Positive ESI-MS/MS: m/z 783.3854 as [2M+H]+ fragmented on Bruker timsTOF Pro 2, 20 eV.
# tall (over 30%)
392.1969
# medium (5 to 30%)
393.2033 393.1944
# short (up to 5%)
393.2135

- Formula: C23H25N3O3
- Annotated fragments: 392.1969 C23H26N3O3+
